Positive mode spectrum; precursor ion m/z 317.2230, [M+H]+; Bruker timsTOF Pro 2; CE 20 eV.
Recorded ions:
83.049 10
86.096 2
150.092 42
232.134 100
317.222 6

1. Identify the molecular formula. C19H28N2O2
2. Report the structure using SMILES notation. COc1ccc(C(CNC(=O)C2CC2C)N2CCCCC2)cc1
